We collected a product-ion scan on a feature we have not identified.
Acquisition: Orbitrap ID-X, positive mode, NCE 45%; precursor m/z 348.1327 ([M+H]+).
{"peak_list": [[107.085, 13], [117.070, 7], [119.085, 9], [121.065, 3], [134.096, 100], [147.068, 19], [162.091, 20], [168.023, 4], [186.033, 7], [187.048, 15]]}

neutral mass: 347.1245
precursor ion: C18H17F3N3O+
fragments: 187.048 C8H6F3N2+, 162.091 C10H12NO+, 147.068 C9H9NO+, 134.096 C9H12N+, 107.085 C8H11+
formula: C18H16F3N3O
rdbe: 11
groups: amide, benzene ring, imidazole, trifluoromethyl
name: N-(3,5-dimethylphenyl)-2-[2-(trifluoromethyl)-1H-benzimidazol-1-yl]acetamide
smiles: c12ccccc1n(CC(=O)Nc1cc(C)cc(C)c1)c(C(F)(F)F)n2
